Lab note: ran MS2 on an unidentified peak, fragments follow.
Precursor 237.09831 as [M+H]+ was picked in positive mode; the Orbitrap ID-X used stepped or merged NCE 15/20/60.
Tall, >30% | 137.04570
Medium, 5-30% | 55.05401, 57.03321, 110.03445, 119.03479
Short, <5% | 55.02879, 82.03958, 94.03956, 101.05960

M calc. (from [M+H]+): 237.09831 - 1.0073 = 236.0910 Da
Note: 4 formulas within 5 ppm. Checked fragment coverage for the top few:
C10H12N4O3 +0.4 ppm, 100%
C10H20O2S2 +2.4 ppm, 81%
C7H13FN4O4 -4.4 ppm, 15%
Only C10H12N4O3 explains m/z 119.03479, assigning it to C5H3N4+; C10H20O2S2 does not.
In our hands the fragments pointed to C10H12N4O3: +0.4 ppm, RDBE 7.
Reading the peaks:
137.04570 C5H5N4O+, loss of C5H8O2
119.03479 C5H3N4+, loss of C5H10O3
57.03321 C3H5O+, loss of C7H8N4O2
55.05401 C4H7+, loss of C6H6N4O3
Assigned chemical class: Purine 2,3-dideoxyribonucleosides
The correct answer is didanosine, C10H12N4O3, SMILES O=c1nc[nH]c2c1ncn2C1CCC(CO)O1.
